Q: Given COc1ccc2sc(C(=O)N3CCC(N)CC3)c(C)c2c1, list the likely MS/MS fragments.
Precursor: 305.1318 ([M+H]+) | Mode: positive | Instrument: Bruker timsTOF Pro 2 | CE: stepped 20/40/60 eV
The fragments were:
idx	peak_mz	rel_int %	assignment
1	205.033	100	C11H9O2S+
2	134.019	29	C8H6S+
3	177.038	19	C10H9OS+
4	162.015	11	C9H6OS+
5	305.133	7	C16H21N2O2S+
CCS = 172.1
